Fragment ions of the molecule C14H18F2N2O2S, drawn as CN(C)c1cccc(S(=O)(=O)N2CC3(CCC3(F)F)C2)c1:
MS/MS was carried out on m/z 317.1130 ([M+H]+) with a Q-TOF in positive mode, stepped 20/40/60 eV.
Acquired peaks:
77.039; 8 = C6H5+
79.054; 8 = C6H7+
106.066; 53 = C7H8N+
120.081; 9
121.089; 28 = C8H11N+
132.063; 3 = C6H8F2N+
171.035; 4
198.046; 2 = C8H10N2O2S+
213.070; 3 = C9H13N2O2S+
317.114; 100 = C14H19F2N2O2S+
CCS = 173.1
